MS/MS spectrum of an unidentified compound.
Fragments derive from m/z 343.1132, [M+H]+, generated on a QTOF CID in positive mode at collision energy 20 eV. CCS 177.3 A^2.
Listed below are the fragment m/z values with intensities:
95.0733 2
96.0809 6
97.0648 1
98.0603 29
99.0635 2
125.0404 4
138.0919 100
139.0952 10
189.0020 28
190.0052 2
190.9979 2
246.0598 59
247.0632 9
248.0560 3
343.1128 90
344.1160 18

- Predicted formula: C15H19FN2O4S
- SMILES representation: CCC(NS(=O)(=O)c1ccc(F)c(OC)c1)c1c(C)noc1C
